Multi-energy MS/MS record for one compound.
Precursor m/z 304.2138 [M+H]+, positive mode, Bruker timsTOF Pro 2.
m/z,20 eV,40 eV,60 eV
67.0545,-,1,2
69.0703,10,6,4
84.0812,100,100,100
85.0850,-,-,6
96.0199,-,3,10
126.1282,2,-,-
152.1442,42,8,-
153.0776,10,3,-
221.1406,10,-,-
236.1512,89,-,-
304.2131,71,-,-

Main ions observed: 236.1512 C11H18N5O+, 221.1406 C11H17N4O+, 96.0199 C3H2N3O+, 84.0812 C5H10N+. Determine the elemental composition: C16H25N5O. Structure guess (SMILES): C(=O)(c1ncn(C2CCCNC2)n1)N(C1CC1)C(C)C1CC1. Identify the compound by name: N-cyclopropyl-N-(1-cyclopropylethyl)-1-(piperidin-3-yl)-1H-1,2,4-triazole-3-carboxamide.
